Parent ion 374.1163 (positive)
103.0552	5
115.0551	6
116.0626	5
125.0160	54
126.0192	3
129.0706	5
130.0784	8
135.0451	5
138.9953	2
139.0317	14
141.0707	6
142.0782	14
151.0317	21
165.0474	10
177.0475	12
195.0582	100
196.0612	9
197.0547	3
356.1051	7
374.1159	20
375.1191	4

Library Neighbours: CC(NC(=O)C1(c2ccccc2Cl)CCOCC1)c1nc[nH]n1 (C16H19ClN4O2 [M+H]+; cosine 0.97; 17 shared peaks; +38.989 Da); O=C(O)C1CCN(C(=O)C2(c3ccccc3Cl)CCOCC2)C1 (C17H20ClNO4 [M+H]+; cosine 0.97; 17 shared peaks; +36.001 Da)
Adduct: [M+H]+
Candidate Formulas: C16H21FNO6P (-0.1 ppm), C15H17F2N3O6 (+1.3 ppm), C20H20ClNO4 (+2.5 ppm), C12H17FN7O4P (+7.1 ppm), C11H19F3N5O4P (-9.8 ppm); 116 CHNOPSFCl formulas within 10 ppm
Formula: C20H20ClNO4
Precursor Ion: C20H21ClNO4+
Fragments: 195.0582 C11H12ClO+, 151.0317 C9H8Cl+, 142.0782 C11H10+, 139.0317 C8H8Cl+, 125.0160 C7H6Cl+
Diagnostic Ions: 125.0160 = chlorobenzyl
Smiles: O=C(O)c1cccc(CNC(=O)C2(c3ccccc3Cl)CCOCC2)c1
Instrument: Bruker timsTOF Pro 2
Collision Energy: stepped 20/40/60 eV
Ccs: 181.1
